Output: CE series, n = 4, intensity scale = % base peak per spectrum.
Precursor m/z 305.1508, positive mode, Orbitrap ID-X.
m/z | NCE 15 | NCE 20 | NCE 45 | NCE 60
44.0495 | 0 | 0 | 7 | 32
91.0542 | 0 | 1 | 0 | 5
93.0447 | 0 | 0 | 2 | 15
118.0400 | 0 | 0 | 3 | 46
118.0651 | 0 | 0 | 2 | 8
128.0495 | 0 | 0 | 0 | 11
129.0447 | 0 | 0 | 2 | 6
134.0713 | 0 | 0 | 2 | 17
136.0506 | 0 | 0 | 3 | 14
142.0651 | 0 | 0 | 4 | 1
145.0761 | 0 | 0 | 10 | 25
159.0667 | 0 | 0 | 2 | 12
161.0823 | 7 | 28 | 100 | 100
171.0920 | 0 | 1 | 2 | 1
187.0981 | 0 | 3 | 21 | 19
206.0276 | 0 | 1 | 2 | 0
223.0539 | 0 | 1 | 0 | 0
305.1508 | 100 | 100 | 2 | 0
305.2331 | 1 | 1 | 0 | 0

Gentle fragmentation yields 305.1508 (C17H17N6+) as the main ion, while stronger fragmentation makes 161.0823 (C8H9N4+) the main ion.
ADDUCT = [M+H]+
FRAGMENTS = 187.0981 C10H11N4+, 161.0823 C8H9N4+, 159.0667 C8H7N4+, 145.0761 C9H9N2+, 128.0495 C9H6N+, 118.0400 C6H4N3+, 44.0495 C2H6N+
FORMULA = C17H16N6
SMILES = N#Cc1ccccc1N1CCN(c2ncnc3[nH]ccc23)CC1
